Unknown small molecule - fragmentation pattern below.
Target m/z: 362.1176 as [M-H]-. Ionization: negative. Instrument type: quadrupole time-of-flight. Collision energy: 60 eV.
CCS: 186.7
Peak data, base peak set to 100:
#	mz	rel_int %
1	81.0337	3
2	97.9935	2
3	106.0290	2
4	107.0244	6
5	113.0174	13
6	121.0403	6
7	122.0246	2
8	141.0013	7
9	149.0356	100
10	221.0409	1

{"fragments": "113.0174 C4H5N2S-", "formula": "C17H21N3O4S", "name": "2-methyl-N-[4-({[1-(oxolan-3-yl)ethyl]carbamoyl}methyl)-1,3-thiazol-2-yl]furan-3-carboxamide", "smiles": "Cc1occc1C(=O)Nc1nc(CC(=O)NC(C)C2CCOC2)cs1"}
